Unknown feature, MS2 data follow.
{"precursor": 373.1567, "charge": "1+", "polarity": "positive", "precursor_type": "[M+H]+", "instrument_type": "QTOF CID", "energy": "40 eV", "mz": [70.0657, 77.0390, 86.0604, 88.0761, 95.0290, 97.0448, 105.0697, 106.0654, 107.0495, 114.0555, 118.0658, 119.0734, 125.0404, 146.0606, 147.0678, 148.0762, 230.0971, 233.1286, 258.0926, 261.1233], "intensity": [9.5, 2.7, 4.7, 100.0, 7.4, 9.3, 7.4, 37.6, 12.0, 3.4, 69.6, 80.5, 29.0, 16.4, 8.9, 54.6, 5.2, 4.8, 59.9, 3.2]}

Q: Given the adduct [M+H]+, what is the neutral mass? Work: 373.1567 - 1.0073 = 372.1494 Da.
Mass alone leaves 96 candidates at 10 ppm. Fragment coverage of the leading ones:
C13H21FN8O2S +0.5 ppm, 100%
C20H21FN2O4 +2.4 ppm, 100%
C16H20N8OS +3.6 ppm, 100%
Coverage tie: C20H21FN2O4 and C16H20N8OS. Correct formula C20H21FN2O4, mass error +2.4 ppm, RDBE 11.
MS2 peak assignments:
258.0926 C15H13FNO2+, loss of C5H9NO2
148.0762 C9H10NO+, loss of C11H12FNO3
146.0606 C9H8NO+, loss of C11H14FNO3
125.0404 C7H6FO+, loss of C13H16N2O3
119.0734 C8H9N+, loss of C12H13FNO4
106.0654 C7H8N+, loss of C13H14FNO4
88.0761 C4H10NO+, loss of C16H12FNO3
Our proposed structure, O=C(COc1ccc(F)cc1)Nc1ccc(CC(=O)N2CCOCC2)cc1, matches the formula C20H21FN2O4.
